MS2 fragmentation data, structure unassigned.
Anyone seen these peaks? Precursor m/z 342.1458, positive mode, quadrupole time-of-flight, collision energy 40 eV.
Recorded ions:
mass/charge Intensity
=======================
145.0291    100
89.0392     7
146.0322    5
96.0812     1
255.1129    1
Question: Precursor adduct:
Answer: [M+H]+
Question: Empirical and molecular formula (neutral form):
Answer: C18H19N3O4
Question: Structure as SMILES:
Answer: Cc1noc(CC2(O)CCCN(C(=O)c3cc4ccccc4o3)C2)n1
Question: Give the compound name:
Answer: 1-(1-benzofuran-2-carbonyl)-3-[(3-methyl-1,2,4-oxadiazol-5-yl)methyl]piperidin-3-ol
